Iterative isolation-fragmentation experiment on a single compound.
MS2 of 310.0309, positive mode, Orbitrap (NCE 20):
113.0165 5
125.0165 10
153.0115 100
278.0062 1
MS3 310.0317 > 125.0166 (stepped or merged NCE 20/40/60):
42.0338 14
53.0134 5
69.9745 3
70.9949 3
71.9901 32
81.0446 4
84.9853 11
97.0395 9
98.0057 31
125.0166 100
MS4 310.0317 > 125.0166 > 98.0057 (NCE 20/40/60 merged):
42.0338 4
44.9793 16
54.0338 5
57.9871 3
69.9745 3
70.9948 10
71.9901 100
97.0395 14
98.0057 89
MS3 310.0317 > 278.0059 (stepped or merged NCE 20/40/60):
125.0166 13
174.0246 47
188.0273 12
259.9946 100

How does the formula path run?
C12H12N3O3S2+ -(C7H7NO3S)-> C5H5N2S+ -(CHN)-> C4H4NS+
C12H12N3O3S2+ -(CH4O)-> C11H8N3O2S2+
Adduct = [M+H]+
Formula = C12H11N3O3S2
Smiles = COC(=O)c1sccc1NC(=O)CSc1ncccn1
